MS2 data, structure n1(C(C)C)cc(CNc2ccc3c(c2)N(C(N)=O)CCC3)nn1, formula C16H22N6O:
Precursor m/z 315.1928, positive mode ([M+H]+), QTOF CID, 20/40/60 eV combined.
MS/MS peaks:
* 80.0500 -> 0.12;
* 81.0574 -> 0.09;
* 96.0810 -> 0.12;
* 147.0555 -> 0.61;
* 147.0921 -> 0.09;
* 148.0995 -> 0.14;
* 173.0712 -> 0.12;
* 175.0869 -> 0.13;
* 185.1075 -> 0.24;
* 201.1025 -> 0.16;
* 228.1136 -> 0.10;
* 270.1351 -> 0.34;
* 272.1874 -> 1.00;
* 298.1665 -> 0.16;
* 315.1932 -> 0.23
